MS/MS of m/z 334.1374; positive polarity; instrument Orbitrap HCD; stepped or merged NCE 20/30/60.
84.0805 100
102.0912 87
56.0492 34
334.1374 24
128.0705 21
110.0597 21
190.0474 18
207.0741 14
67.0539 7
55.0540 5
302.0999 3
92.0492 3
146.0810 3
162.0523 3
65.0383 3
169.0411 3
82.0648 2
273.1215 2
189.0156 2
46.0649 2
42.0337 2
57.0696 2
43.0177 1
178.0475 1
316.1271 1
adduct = [M+H]+
candidate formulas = C14H18F3N3O3 (+0.3 ppm), C12H15N9O3 (+1.0 ppm), C16H22ClF2NO2 (-1.8 ppm), C10H25FN3O4PS (+4.1 ppm); 25 CHNOPSFCl formulas within 5 ppm
formula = C14H18F3N3O3
smiles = O=C(NCc1cccnc1OCC(F)(F)F)N1CCCC(O)C1
